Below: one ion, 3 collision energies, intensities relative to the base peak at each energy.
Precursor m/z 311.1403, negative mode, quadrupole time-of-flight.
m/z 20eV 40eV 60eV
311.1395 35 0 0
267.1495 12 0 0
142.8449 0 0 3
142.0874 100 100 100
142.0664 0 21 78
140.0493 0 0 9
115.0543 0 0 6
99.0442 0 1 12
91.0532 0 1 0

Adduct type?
[M-H]-
Product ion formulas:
267.1495 C17H19N2O-; 142.0874 C7H12NO2-; 142.0664 C10H8N-; 99.0442 C5H7O2-
Deduce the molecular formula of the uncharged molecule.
C18H20N2O3
Canonical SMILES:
CC1CN(C(=O)c2c[nH]cc2-c2ccccc2)CC1(C)C(=O)O
